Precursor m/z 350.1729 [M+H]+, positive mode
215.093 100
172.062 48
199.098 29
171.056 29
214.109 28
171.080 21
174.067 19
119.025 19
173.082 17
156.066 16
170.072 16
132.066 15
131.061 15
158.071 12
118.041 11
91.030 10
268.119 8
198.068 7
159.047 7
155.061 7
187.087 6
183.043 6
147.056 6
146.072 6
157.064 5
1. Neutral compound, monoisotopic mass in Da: 349.1651
2. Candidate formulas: C18H19N7O (+1.5 ppm), C18H27N3S2 (+2.8 ppm), C14H27ClF3NO3 (+7.1 ppm), C17H26F3NOS (-8.9 ppm), C19H24FNO4 (-9.5 ppm); 50 CHNOPSFCl formulas within 10 ppm
3. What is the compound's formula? C18H19N7O
4. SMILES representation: Cc1cnn(CCc2nc(-c3ccc(-n4nc(C)cc4C)nc3)no2)c1
5. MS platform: Bruker timsTOF Pro 2
6. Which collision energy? 60 eV
7. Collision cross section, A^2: 192.2
